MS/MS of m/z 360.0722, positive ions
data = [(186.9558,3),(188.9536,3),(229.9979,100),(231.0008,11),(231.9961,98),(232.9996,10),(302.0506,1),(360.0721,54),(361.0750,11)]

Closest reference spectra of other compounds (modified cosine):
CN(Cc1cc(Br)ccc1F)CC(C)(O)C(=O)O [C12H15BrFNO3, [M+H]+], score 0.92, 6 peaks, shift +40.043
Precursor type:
[M+H]+
Neutral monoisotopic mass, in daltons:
359.0645
Predicted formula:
C14H19BrFN3O2
Interpreted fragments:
229.9979 C9H10BrFN+, 186.9558 C7H5BrF+
Which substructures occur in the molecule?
amide, tertiary amine, benzene ring, aryl fluoride, aryl bromide
Compound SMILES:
CC(=O)NCCNC(=O)CN(C)Cc1cc(Br)ccc1F
Which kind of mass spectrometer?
Bruker timsTOF Pro 2
Collision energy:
20 eV
Collision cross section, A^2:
172.8
